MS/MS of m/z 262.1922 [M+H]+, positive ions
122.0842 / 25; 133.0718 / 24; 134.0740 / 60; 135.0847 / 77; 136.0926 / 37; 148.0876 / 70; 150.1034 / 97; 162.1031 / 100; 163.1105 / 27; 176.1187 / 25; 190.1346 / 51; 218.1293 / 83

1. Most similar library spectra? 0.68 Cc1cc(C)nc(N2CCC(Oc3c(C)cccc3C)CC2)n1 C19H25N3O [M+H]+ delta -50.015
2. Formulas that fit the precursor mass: C15H23N3O (+3.1 ppm), C13H28NO2P (-3.2 ppm), C14H28ClNO (-3.9 ppm), C8H20FN9 (+9.0 ppm), C12H27N3OS (-9.8 ppm); 6 CHNOPSFCl formulas within 10 ppm
3. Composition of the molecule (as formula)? C15H23N3O
4. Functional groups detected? morpholine, pyrimidine
5. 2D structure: CC1CN(c2cc(C(C)C)ncn2)CC2(CCC2)O1
6. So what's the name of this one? 6-methyl-8-[6-(propan-2-yl)pyrimidin-4-yl]-5-oxa-8-azaspiro[3.5]nonane
7. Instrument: Bruker timsTOF Pro 2
8. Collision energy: 60 eV
9. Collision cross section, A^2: 166.1
